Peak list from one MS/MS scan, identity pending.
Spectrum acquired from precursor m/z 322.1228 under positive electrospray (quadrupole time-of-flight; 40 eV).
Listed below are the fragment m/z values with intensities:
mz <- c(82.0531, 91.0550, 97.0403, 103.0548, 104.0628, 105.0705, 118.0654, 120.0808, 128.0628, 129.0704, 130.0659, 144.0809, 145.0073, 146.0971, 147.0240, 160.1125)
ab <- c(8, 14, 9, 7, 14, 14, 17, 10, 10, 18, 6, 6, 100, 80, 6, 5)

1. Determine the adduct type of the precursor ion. [M+H]+
2. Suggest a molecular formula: C15H19N3O3S
3. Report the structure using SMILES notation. CC1COC(c2ccccc2)CN1S(=O)(=O)c1cnn(C)c1
4. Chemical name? 5-methyl-4-[(1-methyl-1H-pyrazol-4-yl)sulfonyl]-2-phenylmorpholine
